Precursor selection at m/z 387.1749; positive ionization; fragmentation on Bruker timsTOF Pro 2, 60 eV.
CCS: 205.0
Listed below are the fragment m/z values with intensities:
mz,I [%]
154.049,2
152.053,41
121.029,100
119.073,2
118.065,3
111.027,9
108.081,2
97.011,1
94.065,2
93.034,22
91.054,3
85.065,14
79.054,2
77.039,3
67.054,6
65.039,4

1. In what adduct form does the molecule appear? [M+H]+
2. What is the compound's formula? C21H26N2O3S
3. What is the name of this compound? N-methyl-4-[(oxolan-2-yl)methoxy]-N-[(4,5,6,7-tetrahydro-1,3-benzothiazol-2-yl)methyl]benzamide
4. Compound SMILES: CN(Cc1nc2c(s1)CCCC2)C(=O)c1ccc(OCC2CCCO2)cc1
